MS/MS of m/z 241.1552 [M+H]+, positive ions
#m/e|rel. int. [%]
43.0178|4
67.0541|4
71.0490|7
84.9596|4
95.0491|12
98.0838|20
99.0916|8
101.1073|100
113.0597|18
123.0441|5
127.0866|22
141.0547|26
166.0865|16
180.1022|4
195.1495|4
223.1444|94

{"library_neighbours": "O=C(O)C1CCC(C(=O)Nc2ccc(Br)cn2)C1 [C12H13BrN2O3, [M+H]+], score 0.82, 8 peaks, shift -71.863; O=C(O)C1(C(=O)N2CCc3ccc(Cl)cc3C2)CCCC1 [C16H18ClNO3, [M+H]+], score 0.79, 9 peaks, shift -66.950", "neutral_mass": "240.1474", "candidate_formulas": "C12H20N2O3 (+2.2 ppm), C9H21FN2O4 (-2.5 ppm), C10H22F2N2S (+3.1 ppm)", "formula": "C12H20N2O3", "precursor_ion": "C12H21N2O3+", "smiles": "CN1CCN(C(=O)C2C(C(=O)O)C2(C)C)CC1", "name": "(1R,3R)-2,2-dimethyl-3-(4-methylpiperazine-1-carbonyl)cyclopropane-1-carboxylic acid", "instrument": "Orbitrap ID-X", "collision_energy": "30% (normalized)"}
